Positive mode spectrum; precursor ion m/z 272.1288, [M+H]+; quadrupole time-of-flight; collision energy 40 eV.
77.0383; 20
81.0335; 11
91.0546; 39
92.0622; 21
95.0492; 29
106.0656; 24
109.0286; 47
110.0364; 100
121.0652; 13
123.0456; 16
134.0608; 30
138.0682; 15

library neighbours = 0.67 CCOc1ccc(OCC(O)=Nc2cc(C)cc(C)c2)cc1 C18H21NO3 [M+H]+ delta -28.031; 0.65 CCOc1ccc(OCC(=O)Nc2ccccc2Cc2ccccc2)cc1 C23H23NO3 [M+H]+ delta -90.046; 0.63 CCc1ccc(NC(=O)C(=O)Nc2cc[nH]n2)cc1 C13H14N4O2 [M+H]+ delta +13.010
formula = C16H17NO3
diagnostic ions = 77.0383 = phenyl
smiles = C(Oc1ccc(OCC)cc1)C(=O)Nc1ccccc1
